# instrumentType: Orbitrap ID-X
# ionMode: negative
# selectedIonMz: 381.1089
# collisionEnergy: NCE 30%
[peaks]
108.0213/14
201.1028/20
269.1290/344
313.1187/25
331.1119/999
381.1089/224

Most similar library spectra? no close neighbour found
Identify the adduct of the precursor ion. [M-H]-
Formula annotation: C18H20F2N2O3S
Output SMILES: CCCN1Cc2cccc(NS(=O)(=O)c3ccccc3OC(F)F)c2C1
